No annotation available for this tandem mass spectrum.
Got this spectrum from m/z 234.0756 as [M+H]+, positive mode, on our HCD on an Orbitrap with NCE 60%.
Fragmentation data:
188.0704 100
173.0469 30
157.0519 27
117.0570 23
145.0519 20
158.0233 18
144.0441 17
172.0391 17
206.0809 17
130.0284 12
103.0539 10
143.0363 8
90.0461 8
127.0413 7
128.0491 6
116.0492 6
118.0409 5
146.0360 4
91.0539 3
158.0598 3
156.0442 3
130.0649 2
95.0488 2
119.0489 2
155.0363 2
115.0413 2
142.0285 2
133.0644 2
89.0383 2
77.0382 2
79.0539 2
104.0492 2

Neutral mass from [M+H]+: 234.0756 - 1.0073 = 233.0683 Da.
Entry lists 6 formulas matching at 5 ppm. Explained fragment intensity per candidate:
C10H13F2NOS -1.1 ppm, 22%
C12H11NO4 -2.1 ppm, 100%
C6H12N5O3P +2.3 ppm, 59%
Taking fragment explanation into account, C12H11NO4 ranks highest (-2.1 ppm; RDBE 8).
Proposed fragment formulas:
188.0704 C11H10NO2+, loss of formic acid (or H2O + CO) (CH2O2)
173.0469 C10H7NO2+, loss of C2H5O2
172.0391 C10H6NO2+, loss of C2H6O2
158.0233 C9H4NO2+, loss of C3H8O2
157.0519 C10H7NO+, loss of C2H5O3
145.0519 C9H7NO+, loss of C3H5O3
144.0441 C9H6NO+, loss of C3H6O3
Structural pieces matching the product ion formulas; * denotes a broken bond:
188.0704 *c1ccc2cc(OC)c(OC)cc2n1
Formula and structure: C12H11NO4; O(C)c1cc2ccc(C(=O)O)nc2cc1OC
Closely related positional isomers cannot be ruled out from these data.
